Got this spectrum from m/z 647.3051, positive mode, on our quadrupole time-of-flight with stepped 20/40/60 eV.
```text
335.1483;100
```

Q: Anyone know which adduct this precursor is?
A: [2M+Na]+
Q: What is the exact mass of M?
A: 312.1586
Q: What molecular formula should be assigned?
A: C17H20N4O2
